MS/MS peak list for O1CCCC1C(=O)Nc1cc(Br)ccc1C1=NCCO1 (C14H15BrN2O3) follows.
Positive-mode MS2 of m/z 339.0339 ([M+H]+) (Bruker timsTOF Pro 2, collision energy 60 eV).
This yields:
+ [0-5%]: 90.0347, 91.0420, 142.9504, 240.9968
++ [5-30%]: 71.0499, 169.9607, 197.9562
+++ [30-100%]: 118.0533, 196.9713
